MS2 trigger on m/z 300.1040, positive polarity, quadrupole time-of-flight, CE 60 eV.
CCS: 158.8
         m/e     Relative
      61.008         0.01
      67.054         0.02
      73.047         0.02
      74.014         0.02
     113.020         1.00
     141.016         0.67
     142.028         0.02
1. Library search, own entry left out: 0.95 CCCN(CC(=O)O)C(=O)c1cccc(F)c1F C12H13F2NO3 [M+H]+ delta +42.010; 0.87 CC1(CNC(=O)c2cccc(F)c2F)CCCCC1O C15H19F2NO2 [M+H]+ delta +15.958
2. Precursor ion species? [M+H]+
3. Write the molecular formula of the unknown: C14H15F2NO4
4. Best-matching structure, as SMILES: c1cc(F)cc(C(=O)N(CC(=O)O)C2CCOCC2)c1F
5. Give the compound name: 2-[1-(2,5-difluorophenyl)-N-(oxan-4-yl)formamido]acetic acid
